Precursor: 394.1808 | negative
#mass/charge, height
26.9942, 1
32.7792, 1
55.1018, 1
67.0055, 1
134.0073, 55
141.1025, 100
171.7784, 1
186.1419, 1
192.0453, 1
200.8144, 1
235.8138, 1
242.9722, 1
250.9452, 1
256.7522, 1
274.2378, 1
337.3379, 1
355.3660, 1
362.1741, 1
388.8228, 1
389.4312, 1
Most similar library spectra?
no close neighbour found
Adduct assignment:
[M+HCOO]-
Neutral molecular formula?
C18H27N3O2S
What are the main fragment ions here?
141.1025 C7H13N2O-
Output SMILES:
CCSc1ccc(C(C)NC(=O)N2CCC(CC(N)=O)CC2)cc1
Instrument:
Bruker timsTOF Pro 2
CE:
60 eV
Collision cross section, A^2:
196.2
